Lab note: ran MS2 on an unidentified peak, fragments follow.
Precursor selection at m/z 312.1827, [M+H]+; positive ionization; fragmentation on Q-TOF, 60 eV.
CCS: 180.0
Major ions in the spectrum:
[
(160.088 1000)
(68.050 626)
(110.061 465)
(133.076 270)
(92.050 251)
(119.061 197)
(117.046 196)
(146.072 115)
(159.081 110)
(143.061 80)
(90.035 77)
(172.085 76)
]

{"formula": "C17H21N5O", "smiles": "Cc1ccc(C#N)c(N2CCN(Cc3c(C)noc3C)CC2)n1"}
